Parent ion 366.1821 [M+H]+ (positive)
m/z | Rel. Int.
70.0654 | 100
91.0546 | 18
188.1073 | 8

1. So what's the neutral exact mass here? 365.1739
2. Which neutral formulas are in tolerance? C21H23N3O3 (+2.4 ppm), C9H23F4N9S (+4.1 ppm), C15H24N7O2P (+5.2 ppm); 54 CHNOPSFCl formulas within 10 ppm
3. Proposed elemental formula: C21H23N3O3
4. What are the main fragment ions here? 188.1073 C12H14NO+, 91.0546 C7H7+, 70.0654 C4H8N+
5. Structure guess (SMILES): NC(=O)c1ccc(CNC(=O)C2CCCN2C(=O)Cc2ccccc2)cc1
6. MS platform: Bruker timsTOF Pro 2
7. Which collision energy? 40 eV
8. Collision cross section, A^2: 178.4
